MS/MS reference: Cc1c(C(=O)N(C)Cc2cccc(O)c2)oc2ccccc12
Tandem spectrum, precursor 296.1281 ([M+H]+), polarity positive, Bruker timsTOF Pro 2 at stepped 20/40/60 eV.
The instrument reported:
# large (>30%)
107.0495
# medium (5-30%)
77.0388; 79.0546; 145.0652; 159.0444; 296.1289
Ion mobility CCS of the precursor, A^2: 169.7
